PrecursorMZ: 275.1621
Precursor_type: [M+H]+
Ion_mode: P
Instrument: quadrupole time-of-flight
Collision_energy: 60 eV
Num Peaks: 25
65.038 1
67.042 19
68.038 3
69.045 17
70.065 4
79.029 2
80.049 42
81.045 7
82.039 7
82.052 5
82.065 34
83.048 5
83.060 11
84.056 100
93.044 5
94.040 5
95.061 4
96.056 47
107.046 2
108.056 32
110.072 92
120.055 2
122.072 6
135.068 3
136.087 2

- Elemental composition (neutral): C13H18N6O
- Connectivity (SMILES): c1c[nH]c(N2CCN(Cc3noc(C4CC4)n3)CC2)n1
- Molecule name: 1-[(5-cyclopropyl-1,2,4-oxadiazol-3-yl)methyl]-4-(1H-imidazol-2-yl)piperazine
